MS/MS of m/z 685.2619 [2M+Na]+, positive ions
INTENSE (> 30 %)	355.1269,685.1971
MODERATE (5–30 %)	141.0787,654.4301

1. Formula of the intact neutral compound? C17H21N3O2S
2. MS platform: Bruker timsTOF Pro 2
3. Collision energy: 20 eV
4. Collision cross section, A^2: 245.4
